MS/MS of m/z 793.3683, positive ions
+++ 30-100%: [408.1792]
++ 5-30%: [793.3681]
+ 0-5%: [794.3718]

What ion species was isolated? [2M+Na]+
Best-fit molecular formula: C22H27NO5
Precursor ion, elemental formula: C44H54N2NaO10+
MS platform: Bruker timsTOF Pro 2
Collision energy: 20 eV
Collision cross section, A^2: 279.9
